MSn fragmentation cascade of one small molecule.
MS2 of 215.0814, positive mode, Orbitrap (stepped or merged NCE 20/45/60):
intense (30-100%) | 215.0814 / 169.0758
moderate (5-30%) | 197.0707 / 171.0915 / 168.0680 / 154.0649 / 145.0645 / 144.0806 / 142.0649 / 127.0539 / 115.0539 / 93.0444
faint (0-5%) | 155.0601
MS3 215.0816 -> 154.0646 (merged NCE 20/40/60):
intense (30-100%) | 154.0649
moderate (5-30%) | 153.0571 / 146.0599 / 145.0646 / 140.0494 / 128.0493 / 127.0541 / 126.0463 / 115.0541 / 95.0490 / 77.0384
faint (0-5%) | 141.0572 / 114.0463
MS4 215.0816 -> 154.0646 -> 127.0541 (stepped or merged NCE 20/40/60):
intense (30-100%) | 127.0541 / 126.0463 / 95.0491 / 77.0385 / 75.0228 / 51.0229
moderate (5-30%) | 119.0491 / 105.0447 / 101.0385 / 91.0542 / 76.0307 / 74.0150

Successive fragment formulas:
C12H11N2O2+ -(CH3NO2)-> C11H8N+ -(CHN)-> C10H7+
{"adduct": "[M+H]+", "formula": "C12H10N2O2", "smiles": "Nc1c(C(=O)O)ccnc1-c1ccccc1"}
